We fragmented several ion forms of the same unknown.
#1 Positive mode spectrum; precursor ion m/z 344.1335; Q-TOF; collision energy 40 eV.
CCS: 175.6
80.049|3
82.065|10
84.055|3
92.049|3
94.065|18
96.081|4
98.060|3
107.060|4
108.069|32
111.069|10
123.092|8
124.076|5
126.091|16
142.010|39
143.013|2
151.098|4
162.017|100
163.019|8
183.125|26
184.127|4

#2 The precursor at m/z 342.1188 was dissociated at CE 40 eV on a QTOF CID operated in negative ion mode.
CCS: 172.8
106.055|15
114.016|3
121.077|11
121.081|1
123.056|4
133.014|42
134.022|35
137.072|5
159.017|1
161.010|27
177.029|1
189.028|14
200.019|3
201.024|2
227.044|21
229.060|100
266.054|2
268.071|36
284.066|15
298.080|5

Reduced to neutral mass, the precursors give 343.1262 from 344.1335 as [M+H]+, 343.1261 from 342.1188 as [M-H]-.
1. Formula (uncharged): C14H16F3N5O2
2. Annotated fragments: from the [M+H]+ precursor, 162.017 C6H3F3NO+; 151.098 C7H11N4+; 142.010 C6H2F2NO+; 107.060 C6H7N2+; 82.065 C5H8N+
3. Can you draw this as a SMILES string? COC1CN(C(=O)c2c[nH]c(C(F)(F)F)c2)CC1c1cn(C)nn1
